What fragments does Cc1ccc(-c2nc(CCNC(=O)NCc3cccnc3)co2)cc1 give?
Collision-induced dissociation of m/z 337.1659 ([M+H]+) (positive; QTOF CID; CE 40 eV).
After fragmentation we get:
strong (>30%): 118.0658 [C8H8N+] 119.0496 131.0860 158.0970 [C11H12N+] 174.0922 [C11H12NO+] 186.0917 [C12H12NO+] 229.0979 [C13H13N2O2+]
medium (5-30%): 109.0764 [C6H9N2+]
